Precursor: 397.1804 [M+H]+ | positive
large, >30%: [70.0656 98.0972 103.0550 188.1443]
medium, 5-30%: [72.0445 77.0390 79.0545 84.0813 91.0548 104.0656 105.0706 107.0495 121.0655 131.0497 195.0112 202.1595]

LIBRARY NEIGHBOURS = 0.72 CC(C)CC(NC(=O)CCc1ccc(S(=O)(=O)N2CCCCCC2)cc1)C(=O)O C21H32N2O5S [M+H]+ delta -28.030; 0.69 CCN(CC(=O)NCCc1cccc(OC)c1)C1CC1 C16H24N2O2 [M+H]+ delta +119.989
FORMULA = C19H28N2O5S
PRECURSOR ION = C19H29N2O5S+
SMILES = COC(=O)CCNC(=O)CCc1ccc(S(=O)(=O)N2CCCCCC2)cc1
INSTRUMENT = Bruker timsTOF Pro 2
COLLISION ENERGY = 60 eV
CCS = 190.6
